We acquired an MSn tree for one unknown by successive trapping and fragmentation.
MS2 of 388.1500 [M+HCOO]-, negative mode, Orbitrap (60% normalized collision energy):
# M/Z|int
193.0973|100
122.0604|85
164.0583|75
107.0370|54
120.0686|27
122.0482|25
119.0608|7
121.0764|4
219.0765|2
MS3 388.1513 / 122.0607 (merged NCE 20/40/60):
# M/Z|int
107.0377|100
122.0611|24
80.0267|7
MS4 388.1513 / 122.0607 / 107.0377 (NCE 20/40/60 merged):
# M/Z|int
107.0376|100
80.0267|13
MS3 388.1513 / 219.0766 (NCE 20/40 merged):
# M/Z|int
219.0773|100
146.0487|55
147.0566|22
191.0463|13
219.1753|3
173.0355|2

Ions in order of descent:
C19H22N3O6-, minus C12H14N2O5 gives C7H8NO-, minus CH3 gives C6H5NO-
C19H22N3O6-, minus C8H11NO3 gives C11H11N2O3-
Formula	C18H21N3O4
Smiles	CCOC(=O)c1cc(NC(=O)Nc2cccc(OC)c2)c(C)nc1C
